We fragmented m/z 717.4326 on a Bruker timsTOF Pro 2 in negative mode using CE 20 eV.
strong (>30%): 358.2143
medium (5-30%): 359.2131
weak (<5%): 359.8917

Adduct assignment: [2M-H]-
What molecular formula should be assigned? C20H29N3O3
Annotate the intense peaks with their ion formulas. 358.2143 C20H28N3O3-
